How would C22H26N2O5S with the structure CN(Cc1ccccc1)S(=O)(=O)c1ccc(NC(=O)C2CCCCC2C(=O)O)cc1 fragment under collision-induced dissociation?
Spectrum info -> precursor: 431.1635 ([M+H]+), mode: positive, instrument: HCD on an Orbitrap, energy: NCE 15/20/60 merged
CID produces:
+++ (over 30%): m/z 91.0539 [C7H7+]
++ (5 to 30%): m/z 81.0694 [C6H9+] / 183.1042 / 246.0583 [C13H12NO2S+] / 277.1006 [C14H17N2O2S+] / 338.1749 / 413.1527 [C22H25N2O4S+]
+ (up to 5%): m/z 181.9901 [C7H4NO3S+] / 182.0962 [C13H12N+] / 184.1119 [C13H14N+] / 320.1647 / 323.1059 [C15H19N2O4S+]
